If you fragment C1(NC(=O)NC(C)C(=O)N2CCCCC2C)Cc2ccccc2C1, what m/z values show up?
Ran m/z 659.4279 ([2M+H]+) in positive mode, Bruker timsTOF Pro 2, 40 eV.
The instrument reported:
strong (>30%): 171.1487 [C9H19N2O+]
medium (5-30%): 100.1137 [C6H14N+] 197.1303 [C10H17N2O2+] 231.1153 330.2158 [C19H28N3O2+]
weak (<5%): 203.1211
Collision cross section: 252.0
